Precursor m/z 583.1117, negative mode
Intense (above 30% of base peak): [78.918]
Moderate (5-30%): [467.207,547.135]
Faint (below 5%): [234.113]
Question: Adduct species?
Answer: [M+Cl]-
Question: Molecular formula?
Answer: C28H29BrN4O3
Question: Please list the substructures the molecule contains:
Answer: ester, ketone, aniline nitrogen, benzene ring, pyridine
Question: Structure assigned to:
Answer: Zaurategrast ethyl ester
Question: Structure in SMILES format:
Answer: CCOC(=O)C(Cc1ccc(Nc2nccc3ccncc23)cc1)NC1=C(Br)C(=O)C12CCCCC2
Question: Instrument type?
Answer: Orbitrap ID-X
Question: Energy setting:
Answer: NCE 20
